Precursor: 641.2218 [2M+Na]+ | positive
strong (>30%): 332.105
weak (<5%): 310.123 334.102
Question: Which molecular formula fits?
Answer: C14H19N3O3S
Question: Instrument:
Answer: Bruker timsTOF Pro 2
Question: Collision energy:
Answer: stepped 20/40/60 eV
Question: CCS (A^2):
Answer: 241.0
